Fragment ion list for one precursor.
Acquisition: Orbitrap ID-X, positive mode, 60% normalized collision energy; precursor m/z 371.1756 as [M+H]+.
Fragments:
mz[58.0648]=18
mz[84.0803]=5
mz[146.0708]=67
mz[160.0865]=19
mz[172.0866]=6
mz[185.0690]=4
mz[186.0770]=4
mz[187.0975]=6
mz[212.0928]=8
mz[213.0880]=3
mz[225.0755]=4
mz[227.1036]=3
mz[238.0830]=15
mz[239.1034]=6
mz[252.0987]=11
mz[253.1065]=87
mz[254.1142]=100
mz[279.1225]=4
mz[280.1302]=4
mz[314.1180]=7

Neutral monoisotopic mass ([M+H]+): 371.1756 - 1.0073 = 370.1683 Da
My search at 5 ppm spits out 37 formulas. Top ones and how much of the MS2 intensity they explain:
C17H22N8S -1.3 ppm, 100%
C19H25F3N2S -2.0 ppm, 70%
C19H22F4N2O +4.0 ppm, 76%
C17H19FN8O +4.7 ppm, 98%
Fragment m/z 314.1180 (C14H16N7S+) is derivable from C17H22N8S only; C17H19FN8O lacks the atoms for it.
Fragments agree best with C17H22N8S, which has 11 rings plus double bonds and a -1.3 ppm error.
Main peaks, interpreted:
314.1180 C14H16N7S+, loss of C3H7N
280.1302 C14H14N7+, loss of C3H9NS
254.1142 C12H12N7+, loss of C5H11NS
252.0987 C12H10N7+, loss of C5H13NS
238.0830 C11H8N7+, loss of C6H15NS
160.0865 C9H10N3+, loss of C8H13N5S
146.0708 C8H8N3+, loss of C9H15N5S
84.0803 C5H10N+, loss of C12H13N7S
58.0648 C3H8N+, loss of C14H15N7S
Solution: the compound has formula C17H22N8S and SMILES c1cnc(N2CCN(C)CC2)nc1-c1cnc2nc(SCC)nn2c1C.
